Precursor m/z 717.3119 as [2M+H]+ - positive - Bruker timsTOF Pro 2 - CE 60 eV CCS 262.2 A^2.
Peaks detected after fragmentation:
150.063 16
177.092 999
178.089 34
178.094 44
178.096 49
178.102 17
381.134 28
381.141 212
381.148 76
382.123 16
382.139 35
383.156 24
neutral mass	358.1529
formula	C19H22N2O5
fragments	177.092 C11H13O2+
name	N-[1-(3,4-dihydro-2H-1,5-benzodioxepin-7-yl)ethyl]-2-[(furan-3-yl)formamido]propanamide
smiles	c1cocc1C(=O)NC(C)C(=O)NC(C)c1ccc2c(c1)OCCCO2
